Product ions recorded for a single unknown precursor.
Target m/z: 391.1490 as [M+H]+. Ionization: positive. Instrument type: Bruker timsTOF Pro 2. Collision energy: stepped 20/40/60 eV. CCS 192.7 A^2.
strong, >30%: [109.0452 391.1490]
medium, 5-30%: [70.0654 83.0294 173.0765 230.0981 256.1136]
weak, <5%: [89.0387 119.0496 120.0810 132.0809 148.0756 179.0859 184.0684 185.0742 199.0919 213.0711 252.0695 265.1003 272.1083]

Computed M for [M+H]+: 391.1490 - 1.0073 = 390.1417
Elemental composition C20H23FN2O3S (+1.0 ppm, RDBE 10), picked from 135 formulas within 10 ppm.
Subformula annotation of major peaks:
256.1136 C16H15FNO+, loss of C4H9NO2S
109.0452 C7H6F+, loss of C13H18N2O3S; fluorobenzyl
70.0654 C4H8N+, loss of C16H16FNO3S; pyrrolinium (proline/pyrrolidine immonium)
This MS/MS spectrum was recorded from Cc1ccc(S(=O)(=O)N2CCCC2)cc1C(=O)N(C)Cc1cccc(F)c1, which has the formula C20H23FN2O3S.
